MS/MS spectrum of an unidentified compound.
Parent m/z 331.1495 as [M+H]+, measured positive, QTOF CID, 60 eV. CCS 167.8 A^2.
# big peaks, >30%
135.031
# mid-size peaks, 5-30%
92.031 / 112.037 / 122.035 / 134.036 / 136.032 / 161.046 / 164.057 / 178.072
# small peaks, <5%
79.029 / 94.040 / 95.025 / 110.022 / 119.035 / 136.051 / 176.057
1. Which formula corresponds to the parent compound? C13H17F3N6O
2. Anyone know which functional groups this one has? tertiary amine, pyrazole, pyrimidine, trifluoromethyl
3. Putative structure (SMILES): CC1CN(CC(F)(F)F)CCN(c2nc(=O)c3cn[nH]c3[nH]2)C1
